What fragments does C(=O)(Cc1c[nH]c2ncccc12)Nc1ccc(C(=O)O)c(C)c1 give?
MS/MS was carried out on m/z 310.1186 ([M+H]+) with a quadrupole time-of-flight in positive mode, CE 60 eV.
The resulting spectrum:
(77.039, 7)
(78.034, 3)
(79.054, 2)
(104.050, 19)
(106.065, 7)
(131.061, 100)
(134.060, 3)
Collision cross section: 185.3
